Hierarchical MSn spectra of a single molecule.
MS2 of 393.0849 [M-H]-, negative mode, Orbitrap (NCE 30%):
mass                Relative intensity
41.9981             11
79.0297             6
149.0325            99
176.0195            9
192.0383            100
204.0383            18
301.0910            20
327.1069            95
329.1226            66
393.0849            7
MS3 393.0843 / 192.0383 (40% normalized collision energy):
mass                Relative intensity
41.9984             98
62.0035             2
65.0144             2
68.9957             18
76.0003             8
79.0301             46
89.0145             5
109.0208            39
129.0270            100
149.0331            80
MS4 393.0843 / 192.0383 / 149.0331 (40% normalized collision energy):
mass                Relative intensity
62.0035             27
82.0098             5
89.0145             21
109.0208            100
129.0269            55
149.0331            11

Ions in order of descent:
C14H16F3N4O4S-, minus C5H12FNO4S gives C9H4F2N3-
- Deduce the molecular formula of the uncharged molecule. C14H17F3N4O4S
- SMILES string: CNC(=O)C1CCS(=O)(=O)C12CN(C(=O)c1n[nH]c(C(F)(F)F)c1C)C2
